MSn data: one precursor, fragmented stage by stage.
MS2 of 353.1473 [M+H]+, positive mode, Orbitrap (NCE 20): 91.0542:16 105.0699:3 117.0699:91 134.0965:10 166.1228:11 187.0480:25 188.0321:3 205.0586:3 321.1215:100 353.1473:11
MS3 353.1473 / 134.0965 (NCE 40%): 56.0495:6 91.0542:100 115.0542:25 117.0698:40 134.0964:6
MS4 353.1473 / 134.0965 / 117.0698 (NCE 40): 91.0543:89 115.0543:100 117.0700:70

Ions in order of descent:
C18H20F3N2O2+, minus C9H8F3NO2 gives C9H12N+, minus H3N gives C9H9+
1. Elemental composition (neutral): C18H19F3N2O2
2. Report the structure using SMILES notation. c1cc(CC(=O)NC(COC)Cc2ccccc2)nc(C(F)(F)F)c1
